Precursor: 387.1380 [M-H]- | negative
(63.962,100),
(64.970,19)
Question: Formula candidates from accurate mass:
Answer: C20H24N2O4S (-1.0 ppm), C14H30Cl2N4O2S (-3.5 ppm), C24H16N6 (+4.2 ppm), C20H21FN2O5 (+4.7 ppm); 62 CHNOPSFCl formulas within 5 ppm
Question: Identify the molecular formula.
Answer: C20H24N2O4S
Question: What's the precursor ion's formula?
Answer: C20H23N2O4S-
Question: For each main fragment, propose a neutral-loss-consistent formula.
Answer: 64.970 HO2S-, 63.962 O2S-
Question: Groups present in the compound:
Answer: amide, methoxy, aniline nitrogen, sulfonamide, benzene ring
Question: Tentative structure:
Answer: COc1ccc(CCC(=O)Nc2ccc(N3CCCCS3(=O)=O)cc2)cc1
Question: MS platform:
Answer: Orbitrap ID-X
Question: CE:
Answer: 60% (normalized)
